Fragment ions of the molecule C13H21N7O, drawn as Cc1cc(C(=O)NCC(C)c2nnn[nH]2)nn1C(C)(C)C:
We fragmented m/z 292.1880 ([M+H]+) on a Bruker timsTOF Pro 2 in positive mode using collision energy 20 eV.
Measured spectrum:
# ABUNDANT (>30%)
109.0400 [C5H5N2O+] / 166.0978 [C8H12N3O+] / 236.1260 [C9H14N7O+]
# LESS ABUNDANT (5-30%)
100.0870 / 149.0712 [C8H9N2O+] / 208.1200 / 292.1877 [C13H22N7O+]
# LOW ABUNDANCE (<5%)
101.0720 / 126.0670 [C5H8N3O+] / 148.0865 [C8H10N3+] / 190.1096 / 191.0929
Ion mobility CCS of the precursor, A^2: 174.6
